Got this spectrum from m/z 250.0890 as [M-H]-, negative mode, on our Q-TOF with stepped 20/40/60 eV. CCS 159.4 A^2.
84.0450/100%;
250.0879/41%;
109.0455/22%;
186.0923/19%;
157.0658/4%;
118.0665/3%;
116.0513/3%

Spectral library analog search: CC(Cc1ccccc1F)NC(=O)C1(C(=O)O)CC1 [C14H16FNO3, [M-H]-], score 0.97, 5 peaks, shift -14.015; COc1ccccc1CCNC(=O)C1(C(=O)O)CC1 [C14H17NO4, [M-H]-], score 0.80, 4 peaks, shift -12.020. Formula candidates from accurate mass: C13H14FNO3 (+2.0 ppm), C10H15F2NO4 (-2.5 ppm), C11H11F2N5 (-7.9 ppm); 17 CHNOPSFCl formulas within 10 ppm. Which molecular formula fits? C13H14FNO3. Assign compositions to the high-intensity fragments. 186.0923 C12H12NO-, 118.0665 C8H8N-, 109.0455 C7H6F-, 84.0450 C4H6NO-. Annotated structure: O=C(O)C1(C(=O)NCCc2ccccc2F)CC1. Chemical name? 1-{[2-(2-fluorophenyl)ethyl]carbamoyl}cyclopropane-1-carboxylic acid.
